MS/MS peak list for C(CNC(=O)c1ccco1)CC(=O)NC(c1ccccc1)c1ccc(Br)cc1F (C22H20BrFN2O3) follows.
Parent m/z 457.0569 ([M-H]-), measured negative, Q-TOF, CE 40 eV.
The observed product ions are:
78.9193,"100" [Br-]
110.0247,"12" [C5H4NO2-]
110.0269,"4"
177.0673,"33" [C9H9N2O2-]
284.9772,"10"
284.9813,"13"
299.0069,"56" [C16H12BrO-]
314.0204,"3"
439.0470,"2" [C22H17BrFN2O2-]
Ion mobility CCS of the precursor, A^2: 202.2
